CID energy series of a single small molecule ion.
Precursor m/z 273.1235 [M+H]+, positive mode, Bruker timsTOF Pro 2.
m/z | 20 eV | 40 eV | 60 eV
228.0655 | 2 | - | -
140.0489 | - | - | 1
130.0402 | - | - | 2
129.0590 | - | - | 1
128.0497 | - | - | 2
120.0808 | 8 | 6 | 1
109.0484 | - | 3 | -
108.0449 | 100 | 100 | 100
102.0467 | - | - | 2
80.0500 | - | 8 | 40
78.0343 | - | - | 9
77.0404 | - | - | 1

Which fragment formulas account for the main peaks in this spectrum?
108.0449 C6H6NO+, 80.0500 C5H6N+
Determine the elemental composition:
C15H16N2O3
Structure, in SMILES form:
Cn1cccc1C(=O)NC(Cc1ccccc1)C(=O)O
